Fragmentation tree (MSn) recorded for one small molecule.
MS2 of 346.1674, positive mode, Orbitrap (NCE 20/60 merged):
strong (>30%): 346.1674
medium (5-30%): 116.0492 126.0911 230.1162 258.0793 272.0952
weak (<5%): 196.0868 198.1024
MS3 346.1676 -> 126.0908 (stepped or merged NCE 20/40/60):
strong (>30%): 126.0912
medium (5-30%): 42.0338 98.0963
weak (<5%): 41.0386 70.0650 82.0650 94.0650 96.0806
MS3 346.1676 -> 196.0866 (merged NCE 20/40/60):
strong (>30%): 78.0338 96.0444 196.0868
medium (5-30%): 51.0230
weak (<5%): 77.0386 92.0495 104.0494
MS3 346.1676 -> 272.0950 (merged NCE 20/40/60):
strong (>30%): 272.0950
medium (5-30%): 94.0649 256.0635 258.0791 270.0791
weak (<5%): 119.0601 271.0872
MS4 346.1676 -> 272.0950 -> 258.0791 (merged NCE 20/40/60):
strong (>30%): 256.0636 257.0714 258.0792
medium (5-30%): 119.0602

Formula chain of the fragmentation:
C19H25ClN3O+ -(C7H15ClO)-> C12H10N3+
C19H25ClN3O+ -(C4H10O)-> C15H15ClN3+ -(CH2)-> C14H13ClN3+
1. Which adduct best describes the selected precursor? [M+H]+
2. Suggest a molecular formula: C19H24ClN3O
3. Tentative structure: CCCCc1c(C)nc(-c2ccc(Cl)cc2)nc1N1CCOCC1
